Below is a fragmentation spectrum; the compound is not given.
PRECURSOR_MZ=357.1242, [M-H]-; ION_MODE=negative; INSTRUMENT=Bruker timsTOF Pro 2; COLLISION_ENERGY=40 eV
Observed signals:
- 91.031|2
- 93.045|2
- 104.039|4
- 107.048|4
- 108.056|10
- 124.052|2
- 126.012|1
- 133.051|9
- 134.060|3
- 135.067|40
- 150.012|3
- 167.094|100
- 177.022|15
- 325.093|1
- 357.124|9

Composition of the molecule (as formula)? C17H19ClN6O. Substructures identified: methoxy; tertiary amine; benzene ring; pyrrolidine; pyrazole; aryl chloride. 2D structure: COC1CN(Cc2cnn(-c3ccc(Cl)cc3)c2)CC1c1c[nH]nn1.
